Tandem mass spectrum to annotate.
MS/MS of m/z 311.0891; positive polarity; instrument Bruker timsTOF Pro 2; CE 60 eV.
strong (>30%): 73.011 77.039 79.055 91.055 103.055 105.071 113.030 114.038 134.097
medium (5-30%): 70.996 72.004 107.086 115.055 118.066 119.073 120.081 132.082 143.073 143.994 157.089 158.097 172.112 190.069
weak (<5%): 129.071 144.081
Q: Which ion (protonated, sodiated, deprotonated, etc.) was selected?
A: [M+H]+
Q: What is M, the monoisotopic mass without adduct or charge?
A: 310.0810
Q: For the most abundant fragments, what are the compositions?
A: 134.097 C9H12N+, 118.066 C8H8N+, 114.038 C5H8NS+, 113.030 C5H7NS+, 105.071 C8H9+, 103.055 C8H7+, 91.055 C7H7+, 77.039 C6H5+
Q: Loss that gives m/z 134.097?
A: C5H7NO2S2
Q: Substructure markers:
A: 77.039 = phenyl
Q: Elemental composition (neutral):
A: C14H18N2O2S2
Q: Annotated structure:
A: c1c(C)cc(C)cc1N(C)S(=O)(=O)c1sc(C)nc1C
